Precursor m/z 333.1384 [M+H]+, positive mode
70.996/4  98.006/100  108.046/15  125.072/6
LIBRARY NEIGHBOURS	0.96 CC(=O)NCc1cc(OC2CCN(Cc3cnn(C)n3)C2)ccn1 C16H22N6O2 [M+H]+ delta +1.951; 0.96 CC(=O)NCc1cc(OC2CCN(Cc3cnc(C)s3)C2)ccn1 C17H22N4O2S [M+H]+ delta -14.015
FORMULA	C16H20N4O2S
FRAGMENTS	125.072 C6H9N2O+, 108.046 C6H6NO+, 98.006 C4H4NS+
SMILES	CC(=O)NCc1cc(OC2CCN(Cc3cncs3)C2)ccn1
NAME	N-{[4-({1-[(1,3-thiazol-5-yl)methyl]pyrrolidin-3-yl}oxy)pyridin-2-yl]methyl}acetamide
INSTRUMENT	Bruker timsTOF Pro 2
COLLISION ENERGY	60 eV
CCS	173.6
